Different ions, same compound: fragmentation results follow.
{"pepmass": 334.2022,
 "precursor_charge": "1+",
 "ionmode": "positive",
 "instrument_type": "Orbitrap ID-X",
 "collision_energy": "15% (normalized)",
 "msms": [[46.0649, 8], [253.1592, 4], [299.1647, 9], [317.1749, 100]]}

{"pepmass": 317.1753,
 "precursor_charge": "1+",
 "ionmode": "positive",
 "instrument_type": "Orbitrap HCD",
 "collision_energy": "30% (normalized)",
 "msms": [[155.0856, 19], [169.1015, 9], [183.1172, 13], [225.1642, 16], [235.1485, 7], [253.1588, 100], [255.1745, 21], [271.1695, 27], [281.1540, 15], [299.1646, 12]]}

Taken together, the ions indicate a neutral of 316.1684 from 334.2022 as [M+NH4]+, 316.1680 from 317.1753 as [M+H]+.
Based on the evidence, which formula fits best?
C19H24O4
Peak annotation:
from the [M+H]+ precursor, 271.1695 C18H23O2+; 255.1745 C18H23O+; 253.1588 C18H21O+; 225.1642 C17H21+; 155.0856 C12H11+
Compound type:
Organic acids and derivatives > Carboxylic acids and derivatives > Dicarboxylic acids and derivatives
Resolved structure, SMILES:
CC1(C=C)C=C2C(=O)OC(=O)C3=C(CCCC3(C)C)C2(O)CC1
